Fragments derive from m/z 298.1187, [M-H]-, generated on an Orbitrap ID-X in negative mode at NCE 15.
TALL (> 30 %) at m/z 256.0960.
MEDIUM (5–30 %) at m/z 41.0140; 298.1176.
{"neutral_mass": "299.1261", "formula": "C11H18ClN7O", "fragments": "41.0140 CHN2-", "rdbe": "6", "class": "Organoheterocyclic compounds > Diazines > Pyrazines", "groups": "guanidine, aryl chloride", "smiles": "CCN(c1nc(N)c(C(=O)N=C(N)N)nc1Cl)C(C)C", "name": "EIPA"}
